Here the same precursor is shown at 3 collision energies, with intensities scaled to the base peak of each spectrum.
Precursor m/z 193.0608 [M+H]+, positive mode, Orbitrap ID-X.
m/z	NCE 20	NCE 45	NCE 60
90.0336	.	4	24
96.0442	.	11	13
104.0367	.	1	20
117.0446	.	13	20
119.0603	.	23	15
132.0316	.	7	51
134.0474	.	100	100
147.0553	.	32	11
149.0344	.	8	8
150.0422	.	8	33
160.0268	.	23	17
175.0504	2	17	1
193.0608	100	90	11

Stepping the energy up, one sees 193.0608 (C9H9N2O3+) lose its lead to 134.0474 (C7H6N2O+).
formula	C9H8N2O3
smiles	COc1ccn2ccnc2c1C(=O)O
name	7-METHOXYIMIDAZO[1,2-A]PYRIDINE-8-CARBOXYLIC ACID
